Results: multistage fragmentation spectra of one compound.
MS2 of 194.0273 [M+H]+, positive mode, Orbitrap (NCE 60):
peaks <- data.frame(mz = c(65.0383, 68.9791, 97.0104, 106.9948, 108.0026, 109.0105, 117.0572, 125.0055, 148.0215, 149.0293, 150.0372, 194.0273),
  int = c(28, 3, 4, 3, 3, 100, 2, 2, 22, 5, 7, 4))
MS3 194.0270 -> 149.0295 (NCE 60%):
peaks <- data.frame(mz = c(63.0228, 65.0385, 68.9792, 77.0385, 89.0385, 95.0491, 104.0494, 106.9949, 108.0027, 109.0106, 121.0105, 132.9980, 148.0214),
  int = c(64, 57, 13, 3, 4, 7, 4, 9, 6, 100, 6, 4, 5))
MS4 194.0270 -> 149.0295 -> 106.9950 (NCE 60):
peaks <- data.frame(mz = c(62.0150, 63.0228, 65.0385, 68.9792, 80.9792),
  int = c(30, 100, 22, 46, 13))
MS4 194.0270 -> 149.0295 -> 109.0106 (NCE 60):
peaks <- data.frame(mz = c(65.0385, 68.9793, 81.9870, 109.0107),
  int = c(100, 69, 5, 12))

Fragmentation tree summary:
C9H8NO2S+ -(CHO2)-> C8H7NS+ -(C2H4N)-> C6H3S+
C9H8NO2S+ -(CHO2)-> C8H7NS+ -(C2H2N)-> C6H5S+
Top-ranked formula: C9H7NO2S
Annotation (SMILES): c1(C)nc2ccc(C(=O)O)cc2s1
